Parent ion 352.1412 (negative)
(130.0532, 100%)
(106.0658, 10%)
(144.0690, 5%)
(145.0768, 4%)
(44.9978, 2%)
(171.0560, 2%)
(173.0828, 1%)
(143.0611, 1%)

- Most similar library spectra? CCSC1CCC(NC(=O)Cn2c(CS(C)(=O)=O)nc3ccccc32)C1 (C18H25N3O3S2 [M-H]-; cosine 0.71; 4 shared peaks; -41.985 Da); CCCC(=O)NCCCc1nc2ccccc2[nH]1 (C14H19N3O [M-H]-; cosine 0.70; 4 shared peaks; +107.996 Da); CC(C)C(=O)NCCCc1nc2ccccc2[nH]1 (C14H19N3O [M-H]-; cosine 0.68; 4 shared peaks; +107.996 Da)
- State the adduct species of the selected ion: [M+HCOO]-
- Possible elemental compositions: C9H18F5N5O (-0.5 ppm), C17H17N5O (-1.0 ppm), C16H21NO5 (+3.3 ppm), C14H23F2NO2S (+4.0 ppm); 12 CHNOPSFCl formulas within 5 ppm
- Write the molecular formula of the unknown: C17H17N5O
- Which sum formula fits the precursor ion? C18H18N5O3-
- Annotate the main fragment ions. 130.0532 C8H6N2-; 106.0658 C7H8N-
- What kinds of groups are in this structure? urea; benzene ring
- Suggested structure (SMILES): Cc1cn(-c2ccc(NC(=O)Nc3ccccc3C)cc2)nn1
- Structure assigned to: DDX3-IN-1
- Which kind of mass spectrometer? Orbitrap ID-X
- Collision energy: NCE 60
